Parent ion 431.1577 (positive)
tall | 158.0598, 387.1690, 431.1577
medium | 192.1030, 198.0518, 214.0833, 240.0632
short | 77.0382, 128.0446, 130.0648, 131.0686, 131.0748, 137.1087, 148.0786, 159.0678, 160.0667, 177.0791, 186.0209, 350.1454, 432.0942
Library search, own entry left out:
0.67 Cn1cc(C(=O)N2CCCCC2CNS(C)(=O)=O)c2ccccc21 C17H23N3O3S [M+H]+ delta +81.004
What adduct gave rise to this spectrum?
[M+Na]+
Identify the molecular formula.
C23H24N2O5
What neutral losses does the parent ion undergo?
CO2 (carbon dioxide) to 387.1690
Contained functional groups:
carboxylic acid; amide; methoxy; benzene ring; indole
Best-matching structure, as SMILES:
COc1cc2c(cc1OC)C(CC(=O)O)N(C(=O)c1cn(C)c3ccccc13)CC2
Instrument:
Bruker timsTOF Pro 2
Which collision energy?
stepped 20/40/60 eV
CCS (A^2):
213.5
